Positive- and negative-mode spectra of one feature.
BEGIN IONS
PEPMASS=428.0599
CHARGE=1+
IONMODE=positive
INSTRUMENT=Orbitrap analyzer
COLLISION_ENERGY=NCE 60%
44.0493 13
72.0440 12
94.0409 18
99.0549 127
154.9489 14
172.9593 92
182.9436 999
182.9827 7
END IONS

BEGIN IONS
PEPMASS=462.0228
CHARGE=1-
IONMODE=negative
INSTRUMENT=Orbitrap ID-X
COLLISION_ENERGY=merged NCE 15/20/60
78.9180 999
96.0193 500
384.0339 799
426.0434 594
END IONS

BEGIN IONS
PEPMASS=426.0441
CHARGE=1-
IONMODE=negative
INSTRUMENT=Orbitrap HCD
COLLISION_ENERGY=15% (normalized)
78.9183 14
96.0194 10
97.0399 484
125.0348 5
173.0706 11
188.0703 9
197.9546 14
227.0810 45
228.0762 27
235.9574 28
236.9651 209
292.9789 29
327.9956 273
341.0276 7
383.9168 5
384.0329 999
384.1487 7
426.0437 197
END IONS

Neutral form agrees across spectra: 427.0526 from 428.0599 as [M+H]+, 427.0534 from 462.0228 as [M+Cl]-, 427.0514 from 426.0441 as [M-H]-.
Question: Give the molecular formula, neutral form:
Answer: C20H18BrN3O3
Question: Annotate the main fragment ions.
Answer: from the [M-H]- precursor, 384.0329 C18H15BrN3O2-; 327.9956 C16H11BrNO2-; 236.9651 C9H6BrN2O-; 227.0810 C13H11N2O2-; 97.0399 C4H5N2O-
Question: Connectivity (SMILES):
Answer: Cc1cc(NC(=O)C(Cc2ccccc2)NC(=O)c2cccc(Br)c2)no1
